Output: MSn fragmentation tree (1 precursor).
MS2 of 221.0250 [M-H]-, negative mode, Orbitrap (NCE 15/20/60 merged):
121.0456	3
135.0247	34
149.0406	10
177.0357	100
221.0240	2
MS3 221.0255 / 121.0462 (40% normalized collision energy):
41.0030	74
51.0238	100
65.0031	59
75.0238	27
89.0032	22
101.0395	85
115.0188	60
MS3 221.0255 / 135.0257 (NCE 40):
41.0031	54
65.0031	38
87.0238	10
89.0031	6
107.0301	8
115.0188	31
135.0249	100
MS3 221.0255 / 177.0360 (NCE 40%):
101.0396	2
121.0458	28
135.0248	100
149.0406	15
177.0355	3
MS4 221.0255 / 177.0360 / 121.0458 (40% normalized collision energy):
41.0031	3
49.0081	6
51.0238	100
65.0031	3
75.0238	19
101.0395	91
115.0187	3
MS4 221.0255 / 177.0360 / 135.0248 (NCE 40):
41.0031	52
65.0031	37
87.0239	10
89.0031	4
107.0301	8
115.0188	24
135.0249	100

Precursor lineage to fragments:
C11H6FO4-, minus C3O4 gives C8H6F-
C11H6FO4-, minus C3H2O3 gives C8H4FO-
C11H6FO4-, minus CO2 gives C10H6FO2-, minus C2O2 gives C8H6F-
C11H6FO4-, minus CO2 gives C10H6FO2-, minus C2H2O gives C8H4FO-
What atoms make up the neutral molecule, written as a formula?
C11H7FO4
What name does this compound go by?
7-fluoro-4-methyl-2-oxo-2H-chromene-3-carboxylic acid
Structure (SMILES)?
Cc1c(C(=O)O)c(=O)oc2cc(F)ccc12
